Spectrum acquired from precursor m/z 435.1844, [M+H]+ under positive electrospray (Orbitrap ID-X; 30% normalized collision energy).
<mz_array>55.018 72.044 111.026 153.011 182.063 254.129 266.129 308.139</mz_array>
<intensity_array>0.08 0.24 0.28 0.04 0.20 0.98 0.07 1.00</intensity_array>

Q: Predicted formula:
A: C24H26N4O2S
Q: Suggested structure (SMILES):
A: CC(C)c1ccc(-c2cc3c(=O)n(CCC(=O)NCCc4cccs4)ccn3n2)cc1
